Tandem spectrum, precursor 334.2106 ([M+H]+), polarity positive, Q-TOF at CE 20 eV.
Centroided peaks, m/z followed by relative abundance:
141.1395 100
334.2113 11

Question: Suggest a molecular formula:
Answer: C16H26F3N3O
Question: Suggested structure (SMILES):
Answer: O=C(NC(C1CCCC1)C(F)(F)F)N1CCN2CCCCC2C1
